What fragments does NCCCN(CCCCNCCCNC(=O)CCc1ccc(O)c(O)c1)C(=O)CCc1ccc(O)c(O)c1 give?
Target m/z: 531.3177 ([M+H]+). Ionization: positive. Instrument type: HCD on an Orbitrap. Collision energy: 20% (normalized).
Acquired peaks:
FAINT [≤ 5 %]: [222.1119 / 492.2461]
MODERATE [5–30 %]: [293.1858]
INTENSE [> 30 %]: [531.3164]
